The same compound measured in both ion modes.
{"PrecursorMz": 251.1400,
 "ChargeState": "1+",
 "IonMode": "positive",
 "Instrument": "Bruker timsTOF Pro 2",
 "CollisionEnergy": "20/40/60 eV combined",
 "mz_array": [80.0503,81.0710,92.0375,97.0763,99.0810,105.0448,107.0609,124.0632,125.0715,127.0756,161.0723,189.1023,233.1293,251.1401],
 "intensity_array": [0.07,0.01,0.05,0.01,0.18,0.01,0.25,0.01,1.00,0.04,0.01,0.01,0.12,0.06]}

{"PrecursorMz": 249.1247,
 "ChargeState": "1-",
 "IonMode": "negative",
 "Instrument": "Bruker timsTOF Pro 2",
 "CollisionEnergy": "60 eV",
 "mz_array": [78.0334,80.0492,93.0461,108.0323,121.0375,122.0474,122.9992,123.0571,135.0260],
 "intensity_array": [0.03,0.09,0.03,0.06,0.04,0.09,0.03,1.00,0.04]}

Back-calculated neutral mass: 250.1327 from 251.1400 as [M+H]+, 250.1320 from 249.1247 as [M-H]-.
Formula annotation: C13H18N2O3
Q: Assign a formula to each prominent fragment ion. from the [M+H]+ precursor, 233.1293 C13H17N2O2+, 125.0715 C6H9N2O+, 107.0609 C6H7N2+, 99.0810 C6H11O+, 80.0503 C5H6N+
Please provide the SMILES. Cc1ccc(NC(=O)C2CCCOC2C)c(O)n1
Q: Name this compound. N-(2-hydroxy-6-methylpyridin-3-yl)-2-methyloxane-3-carboxamide
